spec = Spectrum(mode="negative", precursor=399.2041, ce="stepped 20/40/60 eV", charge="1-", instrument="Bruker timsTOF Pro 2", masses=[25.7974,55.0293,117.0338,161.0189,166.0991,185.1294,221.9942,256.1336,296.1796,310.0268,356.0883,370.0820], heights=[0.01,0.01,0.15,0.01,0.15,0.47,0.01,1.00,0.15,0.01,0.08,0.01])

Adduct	[M+HCOO]-
Neutral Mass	354.2056
Formula	C20H26N4O2
Rdbe	10
Groups	amide; alcohol; benzene ring; piperidine
Smiles	C1CN(C(=O)Cc2cccc(C3CC3)c2)CC(O)(Cc2nncn2C)C1
Name	2-(3-cyclopropylphenyl)-1-{3-hydroxy-3-[(4-methyl-4H-1,2,4-triazol-3-yl)methyl]piperidin-1-yl}ethan-1-one
